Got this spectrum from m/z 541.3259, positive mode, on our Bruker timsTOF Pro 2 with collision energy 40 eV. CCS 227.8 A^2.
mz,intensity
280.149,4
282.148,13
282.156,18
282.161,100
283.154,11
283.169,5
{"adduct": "[2M+Na]+", "neutral_mass": "259.1685", "formula": "C15H21N3O", "fragments": "282.156 C15H21N3NaO+", "rdbe": "7"}
